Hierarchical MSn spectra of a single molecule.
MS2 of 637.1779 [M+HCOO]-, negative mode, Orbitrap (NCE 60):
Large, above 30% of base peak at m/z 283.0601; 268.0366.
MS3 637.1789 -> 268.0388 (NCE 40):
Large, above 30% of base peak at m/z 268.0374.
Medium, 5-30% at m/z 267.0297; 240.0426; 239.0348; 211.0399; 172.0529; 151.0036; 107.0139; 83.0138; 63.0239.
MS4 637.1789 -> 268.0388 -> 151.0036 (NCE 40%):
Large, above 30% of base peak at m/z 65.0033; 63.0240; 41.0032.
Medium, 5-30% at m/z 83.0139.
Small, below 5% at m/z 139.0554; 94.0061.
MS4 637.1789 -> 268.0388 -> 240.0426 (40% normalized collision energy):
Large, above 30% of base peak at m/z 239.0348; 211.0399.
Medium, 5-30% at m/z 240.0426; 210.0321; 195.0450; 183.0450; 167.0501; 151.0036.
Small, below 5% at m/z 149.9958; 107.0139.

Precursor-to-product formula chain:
C29H33O16- -(C14H25O11)-> C15H8O5- -(CO)-> C14H8O4-
Formula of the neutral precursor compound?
C28H32O14
Which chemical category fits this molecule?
Phenylpropanoids and polyketides > Flavonoids
Pathway/superclass/class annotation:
Shikimates and Phenylpropanoids; Flavonoids; Flavones
Tentative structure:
C1(OCC2OC(Oc3cc(O)c4c(=O)cc(-c5ccc(OC)cc5)oc4c3)C(O)C(O)C2O)OC(C)C(O)C(O)C1O
Proposed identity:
Linarin
